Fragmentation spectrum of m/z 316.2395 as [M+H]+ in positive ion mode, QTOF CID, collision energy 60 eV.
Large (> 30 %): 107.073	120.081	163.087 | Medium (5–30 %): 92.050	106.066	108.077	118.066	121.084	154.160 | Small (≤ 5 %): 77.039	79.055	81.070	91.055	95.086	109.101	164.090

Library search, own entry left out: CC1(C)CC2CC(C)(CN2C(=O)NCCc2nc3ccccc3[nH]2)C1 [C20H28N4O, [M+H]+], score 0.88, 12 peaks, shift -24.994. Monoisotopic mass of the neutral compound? 315.2311. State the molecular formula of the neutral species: C19H29N3O. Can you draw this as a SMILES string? Cc1ccncc1CCNC(=O)N1CCC2(CCCCC2)CC1.
